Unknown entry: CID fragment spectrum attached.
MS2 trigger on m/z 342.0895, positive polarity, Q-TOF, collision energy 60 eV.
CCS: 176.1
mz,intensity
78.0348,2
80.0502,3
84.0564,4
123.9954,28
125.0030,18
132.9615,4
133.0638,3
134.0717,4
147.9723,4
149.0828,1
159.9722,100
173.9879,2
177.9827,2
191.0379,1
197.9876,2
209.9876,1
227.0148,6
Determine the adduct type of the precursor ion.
[M+H]+
Annotated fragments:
227.0148 C10H9Cl2N2+, 159.9722 C6H4Cl2N+, 147.9723 C5H4Cl2N+, 134.0717 C7H8N3+, 123.9954 C6H3ClN+
What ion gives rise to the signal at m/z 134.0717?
C7H8N3+
What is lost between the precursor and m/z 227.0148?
C4H9N3O
Assigned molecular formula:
C14H17Cl2N5O
DBE:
8
Top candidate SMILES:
COC1CC(c2nc(C)n[nH]2)N(Cc2ncc(Cl)cc2Cl)C1
